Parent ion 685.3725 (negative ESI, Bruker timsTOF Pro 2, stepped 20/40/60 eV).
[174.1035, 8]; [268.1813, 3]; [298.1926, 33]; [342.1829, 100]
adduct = [2M-H]-
neutral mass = 343.1896
formula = C19H25N3O3
precursor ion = C38H49N6O6-
smiles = C1CC1c1cc(N2CC(C(=O)O)C(C3CCOC3)C2)nc(C2CC2)n1
